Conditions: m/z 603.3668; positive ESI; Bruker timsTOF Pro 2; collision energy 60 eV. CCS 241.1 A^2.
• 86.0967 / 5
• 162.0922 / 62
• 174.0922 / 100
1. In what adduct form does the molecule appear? [2M+H]+
2. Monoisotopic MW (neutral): 301.1790
3. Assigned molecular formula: C17H23N3O2
4. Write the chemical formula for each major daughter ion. 174.0922 C11H12NO+, 162.0922 C10H12NO+, 86.0967 C5H12N+
5. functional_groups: lactam, urea, benzene ring
6. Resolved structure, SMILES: O=C(NCc1ccc(N2CCCC2=O)cc1)NC1CCCC1
